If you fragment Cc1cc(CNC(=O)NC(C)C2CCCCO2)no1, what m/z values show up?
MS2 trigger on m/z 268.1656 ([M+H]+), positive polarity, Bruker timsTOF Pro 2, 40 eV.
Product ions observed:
71.050:3 "C4H7O+", 84.045:22 "C4H6NO+", 93.070:2 "C7H9+", 95.086:9 "C7H11+", 96.045:57 "C5H6NO+", 113.072:100 "C5H9N2O+", 121.077:7 "C7H9N2+", 130.125:3 "C7H16NO+", 139.052:5
